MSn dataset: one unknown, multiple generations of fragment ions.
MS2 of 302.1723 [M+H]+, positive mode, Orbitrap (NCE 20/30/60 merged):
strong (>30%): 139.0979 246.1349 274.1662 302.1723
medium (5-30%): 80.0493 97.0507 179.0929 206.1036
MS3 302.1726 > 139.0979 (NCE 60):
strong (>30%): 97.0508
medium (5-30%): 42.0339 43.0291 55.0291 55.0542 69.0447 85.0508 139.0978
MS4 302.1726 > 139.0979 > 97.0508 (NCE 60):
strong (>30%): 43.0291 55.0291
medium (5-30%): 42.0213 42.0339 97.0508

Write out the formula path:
C14H20N7O+ -(C8H9N3O)-> C6H11N4+ -(C3H6)-> C3H5N4+
1. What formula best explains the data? C14H19N7O
2. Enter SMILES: CC1CN(C(=O)c2cn(CC3CCC3)nn2)c2ncnn2C1
